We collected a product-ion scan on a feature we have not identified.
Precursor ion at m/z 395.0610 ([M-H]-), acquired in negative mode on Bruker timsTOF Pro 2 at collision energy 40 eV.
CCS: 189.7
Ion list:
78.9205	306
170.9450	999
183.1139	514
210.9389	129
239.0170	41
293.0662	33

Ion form [M-H]-; neutral M computed as 395.0610 + 1.0073 = 396.0683.
The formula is C17H21BrN2O4 (-0.5 ppm, RDBE 8).
Explained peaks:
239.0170 C10H12BrN2-, loss of C7H8O4
210.9389 C8H4BrO2-, loss of C9H16N2O2
183.1139 C9H15N2O2-, loss of C8H5BrO2
170.9450 C6H4BrO-, loss of C11H16N2O3
78.9205 Br-, loss of C17H20N2O4; bromide
Substructures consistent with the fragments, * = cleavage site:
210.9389 *C(=O)COc1ccc(Br)cc1
183.1139 *N1CCN(C(C(=O)O)C2CC2)CC1
170.9450 *Oc1ccc(Br)cc1
Record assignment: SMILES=C(C(=O)O)(C1CC1)N1CCN(C(=O)COc2ccc(Br)cc2)CC1; formula=C17H21BrN2O4
